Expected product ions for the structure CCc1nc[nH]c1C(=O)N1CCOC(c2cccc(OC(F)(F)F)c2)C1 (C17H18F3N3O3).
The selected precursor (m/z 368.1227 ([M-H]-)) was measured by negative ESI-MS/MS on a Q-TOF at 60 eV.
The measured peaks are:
# + (≤ 5 %)
117.034; 164.081; 152.083; 139.050; 93.046
# ++ (5–30 %)
120.056; 134.072; 118.040
# +++ (> 30 %)
95.062; 84.991; 80.038
Ion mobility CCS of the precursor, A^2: 186.1
